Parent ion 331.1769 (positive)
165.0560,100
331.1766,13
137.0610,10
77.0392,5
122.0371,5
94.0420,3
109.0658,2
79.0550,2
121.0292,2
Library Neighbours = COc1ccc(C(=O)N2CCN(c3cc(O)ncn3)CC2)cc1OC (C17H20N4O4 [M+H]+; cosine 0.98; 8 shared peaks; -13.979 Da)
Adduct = [M+H]+
Formula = C17H22N4O3
Precursor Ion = C17H23N4O3+
Fragments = 165.0560 C9H9O3+, 137.0610 C8H9O2+, 77.0392 C6H5+
Diagnostic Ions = 77.0392 = phenyl
Groups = amide; methoxy; benzene ring; piperidine
Smiles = COc1ccc(C(=O)N2CCCCC2c2n[nH]c(C)n2)cc1OC
Instrument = Bruker timsTOF Pro 2
Collision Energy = stepped 20/40/60 eV
Ccs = 180.9
